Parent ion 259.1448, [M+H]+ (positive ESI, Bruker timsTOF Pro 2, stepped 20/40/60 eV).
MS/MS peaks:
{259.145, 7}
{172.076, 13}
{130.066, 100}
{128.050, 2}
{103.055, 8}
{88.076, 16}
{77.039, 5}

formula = C15H18N2O2
smiles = O=C(CCc1c[nH]c2ccccc12)N1CCOCC1
